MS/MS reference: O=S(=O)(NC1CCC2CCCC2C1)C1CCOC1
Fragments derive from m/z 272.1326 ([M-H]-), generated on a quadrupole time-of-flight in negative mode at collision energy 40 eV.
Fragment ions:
63.963/7;64.970/10;78.975/2;183.017/3;184.078/3;201.082/6;202.091/100;272.133/15
CCS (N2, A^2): 165.4
